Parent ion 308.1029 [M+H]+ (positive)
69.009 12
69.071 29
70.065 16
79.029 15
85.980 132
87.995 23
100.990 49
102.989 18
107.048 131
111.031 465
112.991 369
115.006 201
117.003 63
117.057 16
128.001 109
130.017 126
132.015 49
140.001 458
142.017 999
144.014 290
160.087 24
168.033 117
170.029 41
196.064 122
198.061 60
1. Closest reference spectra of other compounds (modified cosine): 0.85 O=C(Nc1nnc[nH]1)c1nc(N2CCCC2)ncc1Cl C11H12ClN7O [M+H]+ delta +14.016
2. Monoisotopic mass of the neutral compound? 307.0948
3. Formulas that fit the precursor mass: C12H14ClN7O (+2.6 ppm), C14H20ClF2NS (-5.5 ppm), C7H16F3N5O3S (+9.9 ppm); 49 CHNOPSFCl formulas within 10 ppm
4. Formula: C12H14ClN7O
5. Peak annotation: 196.064 C9H11ClN3+; 168.033 C7H7ClN3+; 142.017 C5H5ClN3+; 140.001 C5H3ClN3+; 130.017 C4H5ClN3+; 115.006 C4H4ClN2+; 112.991 C4H2ClN2+; 111.031 C3H3N4O+
6. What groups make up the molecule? amide, piperidine, pyrimidine, aryl chloride
7. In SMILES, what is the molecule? O=C(Nc1nnc[nH]1)c1nc(N2CCCCC2)ncc1Cl
8. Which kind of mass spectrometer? Bruker timsTOF Pro 2
9. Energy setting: 60 eV
10. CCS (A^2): 168.9
